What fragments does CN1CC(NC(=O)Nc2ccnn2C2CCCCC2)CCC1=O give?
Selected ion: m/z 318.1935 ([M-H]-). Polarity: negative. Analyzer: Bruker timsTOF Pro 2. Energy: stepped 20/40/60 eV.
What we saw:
82.0417, 97 [C3H4N3-]
164.1196, 100 [C9H14N3-]
318.1937, 36 [C16H24N5O2-]
Ion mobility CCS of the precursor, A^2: 185.5
